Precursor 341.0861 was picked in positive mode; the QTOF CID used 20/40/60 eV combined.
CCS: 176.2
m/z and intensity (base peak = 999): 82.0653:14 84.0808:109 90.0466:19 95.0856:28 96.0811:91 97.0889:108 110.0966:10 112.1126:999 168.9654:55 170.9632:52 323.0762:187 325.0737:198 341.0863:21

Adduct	[M+H]+
Precursor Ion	C15H22BrN2O2+
Fragments	323.0762 C15H20BrN2O+, 112.1126 C7H14N+, 84.0808 C5H10N+
Neutral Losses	H2O (water) to 323.0762
Formula	C15H21BrN2O2
Smiles	CC(C)(O)C1CCCN1C(=O)NCc1ccc(Br)cc1
